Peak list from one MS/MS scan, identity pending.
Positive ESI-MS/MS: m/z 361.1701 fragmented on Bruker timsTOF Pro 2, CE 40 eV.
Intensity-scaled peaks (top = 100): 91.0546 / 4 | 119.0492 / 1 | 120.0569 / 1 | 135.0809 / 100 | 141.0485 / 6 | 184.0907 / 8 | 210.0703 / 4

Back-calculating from [M+H]+, 361.1701 - 1.0073 yields a neutral mass of 360.1628 Da.
Mass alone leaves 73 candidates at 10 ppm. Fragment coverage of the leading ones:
C11H24N10S2 +0.4 ppm, 100%
C15H25FN4O3S -0.9 ppm, 100%
C18H24N4O2S +2.3 ppm, 100%
C13H25ClN8S +4.7 ppm, 100%
C20H22F2N2O2 -5.9 ppm, 100%
Tie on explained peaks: C18H24N4O2S vs C11H24N10S2. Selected C18H24N4O2S at +2.3 ppm, RDBE 9.
With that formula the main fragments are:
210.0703 C9H12N3OS+, loss of C9H13NO
184.0907 C8H14N3S+, loss of C10H11NO2
141.0485 C6H9N2S+, loss of C12H16N2O2
135.0809 C9H11O+, loss of C9H14N4OS
91.0546 C7H7+, loss of C11H18N4O2S; benzyl/tropylium
Pretty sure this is COc1ccc(CNC(=O)N2CCN(c3nc(C)cs3)CC2)cc1C - formula checks out as C18H24N4O2S.
